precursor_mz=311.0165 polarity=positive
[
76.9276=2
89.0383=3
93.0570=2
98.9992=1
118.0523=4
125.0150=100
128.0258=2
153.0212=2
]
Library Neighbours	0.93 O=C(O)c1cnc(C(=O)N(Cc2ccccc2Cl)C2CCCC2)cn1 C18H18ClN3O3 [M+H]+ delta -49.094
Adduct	[M+H]+
Formula	C14H12Cl2N2S
Precursor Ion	C14H13Cl2N2S+
Fragments	125.0150 C7H6Cl+, 89.0383 C7H5+
Smiles	S=C(NCc1cccc(Cl)c1)Nc1ccc(Cl)cc1
Name	N-(3-chlorobenzyl)-N'-(4-chlorophenyl)thiourea
Instrument	Orbitrap ID-X
Collision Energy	60% (normalized)
